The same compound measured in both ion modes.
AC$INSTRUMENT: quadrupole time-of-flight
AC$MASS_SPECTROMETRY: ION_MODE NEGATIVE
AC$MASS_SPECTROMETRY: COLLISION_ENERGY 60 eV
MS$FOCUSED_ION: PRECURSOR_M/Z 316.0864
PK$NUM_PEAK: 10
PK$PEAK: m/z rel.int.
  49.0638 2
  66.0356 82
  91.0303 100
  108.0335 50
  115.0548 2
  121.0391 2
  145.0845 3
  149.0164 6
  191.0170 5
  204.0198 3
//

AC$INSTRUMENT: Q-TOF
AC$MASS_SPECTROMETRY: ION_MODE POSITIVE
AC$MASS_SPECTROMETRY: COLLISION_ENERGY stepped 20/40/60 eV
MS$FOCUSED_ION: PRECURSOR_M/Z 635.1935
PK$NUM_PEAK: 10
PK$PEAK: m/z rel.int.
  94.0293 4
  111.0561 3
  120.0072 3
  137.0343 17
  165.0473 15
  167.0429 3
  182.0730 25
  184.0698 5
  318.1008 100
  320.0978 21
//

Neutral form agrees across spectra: 317.0937 from 316.0864 as [M-H]-, 317.0931 from 635.1935 as [2M+H]+.
Q: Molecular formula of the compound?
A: C16H16ClN3O2
Q: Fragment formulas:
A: from the [M-H]- precursor, 149.0164 C9H6Cl-, 91.0303 C5H3N2-, 66.0356 C4H4N-
Q: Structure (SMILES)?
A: NC(=O)c1c[nH]c(C(=O)NCC2(c3cccc(Cl)c3)CC2)c1
